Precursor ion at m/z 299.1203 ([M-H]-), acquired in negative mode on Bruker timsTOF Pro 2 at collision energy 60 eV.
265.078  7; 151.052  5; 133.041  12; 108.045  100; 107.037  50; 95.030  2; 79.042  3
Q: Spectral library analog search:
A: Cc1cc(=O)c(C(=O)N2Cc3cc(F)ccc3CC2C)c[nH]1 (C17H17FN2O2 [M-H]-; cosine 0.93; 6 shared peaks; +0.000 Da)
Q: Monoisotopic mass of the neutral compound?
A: 300.1274
Q: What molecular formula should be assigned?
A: C17H17FN2O2
Q: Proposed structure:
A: Cc1cc(=O)c(C(=O)N2CCc3ccc(F)cc3C2C)c[nH]1
